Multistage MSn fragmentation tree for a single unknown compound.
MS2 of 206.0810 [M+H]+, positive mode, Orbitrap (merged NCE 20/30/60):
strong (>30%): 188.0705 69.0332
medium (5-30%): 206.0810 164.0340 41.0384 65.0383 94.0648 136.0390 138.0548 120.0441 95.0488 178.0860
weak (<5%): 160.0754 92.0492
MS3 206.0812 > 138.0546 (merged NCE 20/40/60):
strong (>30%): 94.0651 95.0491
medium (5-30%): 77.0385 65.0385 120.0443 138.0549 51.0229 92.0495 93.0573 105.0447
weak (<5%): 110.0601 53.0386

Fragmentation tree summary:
C11H12NO3+ -(C4H4O)-> C7H8NO2+
FORMULA: C11H11NO3
SMILES: O=C(O)c1cccc(NC(=O)C2CC2)c1
